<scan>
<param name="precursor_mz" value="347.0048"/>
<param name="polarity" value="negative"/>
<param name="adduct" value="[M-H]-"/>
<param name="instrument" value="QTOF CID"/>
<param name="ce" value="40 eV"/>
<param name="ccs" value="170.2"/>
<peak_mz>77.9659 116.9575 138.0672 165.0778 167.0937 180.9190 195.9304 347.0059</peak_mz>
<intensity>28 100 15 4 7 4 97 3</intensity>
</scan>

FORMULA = C11H13ClN4O3S2
SMILES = c1(Cl)ccsc1S(=O)(=O)N1CCC(c2nc(=O)[nH][nH]2)CC1
